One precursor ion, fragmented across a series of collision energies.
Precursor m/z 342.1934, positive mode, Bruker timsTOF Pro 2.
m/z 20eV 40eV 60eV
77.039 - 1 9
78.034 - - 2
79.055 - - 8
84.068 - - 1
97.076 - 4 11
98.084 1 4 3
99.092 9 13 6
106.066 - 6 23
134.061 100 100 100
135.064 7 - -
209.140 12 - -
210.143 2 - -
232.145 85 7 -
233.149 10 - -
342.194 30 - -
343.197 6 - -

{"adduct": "[M+H]+", "fragments": "232.145 C13H18N3O+, 209.140 C10H17N4O+, 134.061 C8H8NO+, 106.066 C7H8N+, 99.092 C5H11N2+, 97.076 C5H9N2+", "formula": "C18H23N5O2", "smiles": "Cc1cnccc1CC(=O)N1CCN(C)C(c2nc(C3CC3)no2)C1", "name": "1-[3-(3-cyclopropyl-1,2,4-oxadiazol-5-yl)-4-methylpiperazin-1-yl]-2-(3-methylpyridin-4-yl)ethan-1-one"}
